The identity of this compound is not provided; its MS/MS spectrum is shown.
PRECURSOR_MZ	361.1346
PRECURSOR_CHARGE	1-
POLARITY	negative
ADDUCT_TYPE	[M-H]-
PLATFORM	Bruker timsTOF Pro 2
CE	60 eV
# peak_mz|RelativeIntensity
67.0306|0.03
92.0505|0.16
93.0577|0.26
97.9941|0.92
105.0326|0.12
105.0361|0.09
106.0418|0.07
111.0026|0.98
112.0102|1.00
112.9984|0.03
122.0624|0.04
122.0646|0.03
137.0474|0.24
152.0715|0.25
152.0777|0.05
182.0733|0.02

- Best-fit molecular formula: C17H22N4O3S
- Key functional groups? ester, amide, methoxy, tertiary amine, pyrrolidine, thiazole
- Inferred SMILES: [nH]1c(C)c(C(=O)OC)c(C)c1C(=O)Nc1nc(CN2CCCC2)cs1
